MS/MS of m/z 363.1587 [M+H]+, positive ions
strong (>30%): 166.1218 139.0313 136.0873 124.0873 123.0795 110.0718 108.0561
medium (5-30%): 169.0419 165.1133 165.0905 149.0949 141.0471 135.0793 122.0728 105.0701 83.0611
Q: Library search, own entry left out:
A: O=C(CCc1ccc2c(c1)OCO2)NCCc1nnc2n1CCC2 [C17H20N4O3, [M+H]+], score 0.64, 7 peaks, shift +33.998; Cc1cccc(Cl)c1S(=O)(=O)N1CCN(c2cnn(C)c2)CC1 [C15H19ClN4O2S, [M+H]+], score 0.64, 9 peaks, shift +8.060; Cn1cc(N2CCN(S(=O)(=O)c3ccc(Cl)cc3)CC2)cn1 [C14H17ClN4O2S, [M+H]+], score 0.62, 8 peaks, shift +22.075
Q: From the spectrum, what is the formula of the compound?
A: C18H23ClN4O2
Q: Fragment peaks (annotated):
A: 169.0419 C9H10ClO+; 139.0313 C8H8Cl+; 136.0873 C7H10N3+; 135.0793 C9H11O+; 124.0873 C6H10N3+; 123.0795 C8H11O+; 110.0718 C5H8N3+; 108.0561 C5H6N3+
Q: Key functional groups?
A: amide, benzene ring, piperazine, pyrazole, aryl chloride
Q: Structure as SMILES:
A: Cn1cc(N2CCN(C(=O)COc3cc(C)c(Cl)c(C)c3)CC2)cn1
Q: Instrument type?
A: Bruker timsTOF Pro 2
Q: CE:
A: 40 eV
Q: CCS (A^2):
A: 178.0
